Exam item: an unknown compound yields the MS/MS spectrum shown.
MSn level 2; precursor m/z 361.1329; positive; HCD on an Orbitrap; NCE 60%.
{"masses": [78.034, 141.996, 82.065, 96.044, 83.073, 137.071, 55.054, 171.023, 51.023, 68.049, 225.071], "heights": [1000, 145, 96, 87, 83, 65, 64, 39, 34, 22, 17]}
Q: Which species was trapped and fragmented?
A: [M+H]+
Q: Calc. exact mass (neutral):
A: 360.1256
Q: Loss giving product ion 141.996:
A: C12H17N3O
Q: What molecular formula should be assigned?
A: C17H20N4O3S
Q: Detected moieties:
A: sulfonamide, pyridine, pyrrolidine
Q: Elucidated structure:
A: O=S(=O)(c1cccnc1)N1CCC(COc2ccc(C3CC3)nn2)C1
